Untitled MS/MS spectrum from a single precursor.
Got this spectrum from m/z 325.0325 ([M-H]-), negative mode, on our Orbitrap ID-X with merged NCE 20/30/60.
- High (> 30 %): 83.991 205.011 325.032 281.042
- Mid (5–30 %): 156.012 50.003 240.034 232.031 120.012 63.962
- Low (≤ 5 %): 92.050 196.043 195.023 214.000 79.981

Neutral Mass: 326.0395
Precursor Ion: C13H13N2O4S2-
Fragments: 281.042 C12H13N2O2S2-, 240.034 C10H10NO4S-, 205.011 C6H9N2O2S2-, 156.012 C6H6NO2S-, 83.991 C3H2NS-
Neutral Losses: CO2 (carbon dioxide) to 281.042
Formula: C13H14N2O4S2
Rdbe: 8
Groups: carboxylic acid, sulfonamide, benzene ring, thiazole
Smiles: CC(C)(NS(=O)(=O)c1cccc(C(=O)O)c1)c1nccs1
